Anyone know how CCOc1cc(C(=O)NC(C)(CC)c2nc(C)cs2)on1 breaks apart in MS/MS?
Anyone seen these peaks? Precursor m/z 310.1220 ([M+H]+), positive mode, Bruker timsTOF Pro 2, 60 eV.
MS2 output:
| peak_mz | INTENSITY | ion |
| --- | --- | --- |
| 154.069 | 45.5 | C8H12NS+ |
| 141.041 | 5.8 | C6H7NO3+ |
| 139.045 | 100.0 | C7H9NS+ |
| 138.037 | 35.3 | C7H8NS+ |
| 126.038 | 15.5 | C6H8NS+ |
| 124.022 | 4.1 | C6H6NS+ |
| 120.080 | 3.3 |  |
| 114.017 | 3.8 |  |
| 113.030 | 69.2 |  |
| 112.022 | 64.7 |  |
| 100.022 | 11.6 | C4H6NS+ |
| 85.011 | 5.7 |  |
| 82.065 | 8.3 | C5H8N+ |
| 73.011 | 15.5 |  |
| 72.003 | 19.7 |  |
| 70.995 | 13.8 |  |
| 68.049 | 3.6 | C4H6N+ |
